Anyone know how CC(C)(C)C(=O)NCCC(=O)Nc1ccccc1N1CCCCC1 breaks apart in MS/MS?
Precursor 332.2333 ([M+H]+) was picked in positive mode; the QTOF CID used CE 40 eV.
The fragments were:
213.139:100[C14H17N2+] 231.150:90[C14H19N2O+] 177.139:58[C11H17N2+] 156.103:32[C8H14NO2+] 175.124:27[C11H15N2+] 114.092:26[C6H12NO+] 173.108:17[C11H13N2+] 176.131:15[C11H16N2+] 85.065:11[C5H9O+] 201.139:7[C13H17N2+] 189.139:5[C12H17N2+] 172.100:5[C11H12N2+]
